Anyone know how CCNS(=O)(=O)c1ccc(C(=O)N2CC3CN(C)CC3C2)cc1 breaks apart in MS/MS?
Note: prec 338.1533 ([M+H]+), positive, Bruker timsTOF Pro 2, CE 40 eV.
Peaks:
Peak m/z: 96.081, 105.033, 110.097, 121.029, 148.076, 212.038, 230.142, 295.111, 338.155
Int.: 42, 32, 26, 72, 320, 897, 397, 38, 1000
CCS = 191.8
